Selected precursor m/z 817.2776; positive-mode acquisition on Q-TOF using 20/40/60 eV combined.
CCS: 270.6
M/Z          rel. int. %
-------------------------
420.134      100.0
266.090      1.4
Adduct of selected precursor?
[2M+Na]+
What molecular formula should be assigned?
C21H20FN3O4
Ring/double-bond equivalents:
13
